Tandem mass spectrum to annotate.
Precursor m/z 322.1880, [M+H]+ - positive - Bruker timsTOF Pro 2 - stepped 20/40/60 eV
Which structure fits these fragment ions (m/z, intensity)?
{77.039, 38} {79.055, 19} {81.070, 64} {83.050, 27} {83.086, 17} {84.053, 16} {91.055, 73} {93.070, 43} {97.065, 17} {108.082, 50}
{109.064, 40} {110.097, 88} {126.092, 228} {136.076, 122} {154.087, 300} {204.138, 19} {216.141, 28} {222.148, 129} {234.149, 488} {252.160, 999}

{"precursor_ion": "C15H24N5O3+", "formula": "C15H23N5O3", "rdbe": "7", "groups": "amide; alcohol; pyrrolidine", "smiles": "O=C(CC1(n2cnnn2)CCOCC1)N1CCC2CCC(O)C21"}
